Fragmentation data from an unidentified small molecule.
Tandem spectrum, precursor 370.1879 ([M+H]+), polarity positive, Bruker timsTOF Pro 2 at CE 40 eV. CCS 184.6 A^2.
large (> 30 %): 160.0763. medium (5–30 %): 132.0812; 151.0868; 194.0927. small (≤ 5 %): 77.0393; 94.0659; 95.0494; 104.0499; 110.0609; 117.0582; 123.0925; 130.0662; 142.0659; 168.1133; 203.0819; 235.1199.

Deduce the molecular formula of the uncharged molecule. C19H23N5O3. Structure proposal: Cc1noc(C2CCN(C(=O)NC3CC(=O)N(c4ccccc4)C3)CC2)n1.
